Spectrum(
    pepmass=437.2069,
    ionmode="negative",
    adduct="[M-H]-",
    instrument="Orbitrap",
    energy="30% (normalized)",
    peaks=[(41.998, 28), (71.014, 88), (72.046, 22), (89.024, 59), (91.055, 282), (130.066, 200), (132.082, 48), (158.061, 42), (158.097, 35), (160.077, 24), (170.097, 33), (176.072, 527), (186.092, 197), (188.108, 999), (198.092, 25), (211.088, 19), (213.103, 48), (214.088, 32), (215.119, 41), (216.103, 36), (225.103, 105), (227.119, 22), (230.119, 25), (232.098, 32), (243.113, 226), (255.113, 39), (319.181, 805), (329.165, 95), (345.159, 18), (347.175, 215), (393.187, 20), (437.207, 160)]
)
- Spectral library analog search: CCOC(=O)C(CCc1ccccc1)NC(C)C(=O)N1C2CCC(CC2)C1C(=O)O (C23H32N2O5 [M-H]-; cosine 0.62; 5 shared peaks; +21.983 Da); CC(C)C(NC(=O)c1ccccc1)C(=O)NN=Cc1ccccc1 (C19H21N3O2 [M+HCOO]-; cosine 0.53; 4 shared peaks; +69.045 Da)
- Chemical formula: C25H30N2O5
- Major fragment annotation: 347.175 C22H23N2O2-; 319.181 C21H23N2O-; 243.113 C14H15N2O2-; 188.108 C12H14NO-; 186.092 C12H12NO-; 176.072 C10H10NO2-; 130.066 C9H8N-; 91.055 C7H7-
- From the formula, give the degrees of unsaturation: 12
- What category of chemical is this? Carboxylic acids and derivatives / Amino acids, peptides, and analogues
- Propose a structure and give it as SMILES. CCOC(=O)C(CCc1ccccc1)NC(C)C(=O)N1Cc2ccccc2CC1C(=O)O
- What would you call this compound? quinapril
